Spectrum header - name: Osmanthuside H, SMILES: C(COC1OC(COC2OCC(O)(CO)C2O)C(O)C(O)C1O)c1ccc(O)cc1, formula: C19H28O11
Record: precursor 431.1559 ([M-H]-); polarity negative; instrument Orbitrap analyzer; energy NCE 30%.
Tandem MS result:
- abundant: 89.024 149.046 59.014 101.025 71.014
- less abundant: 431.154 131.035 191.056
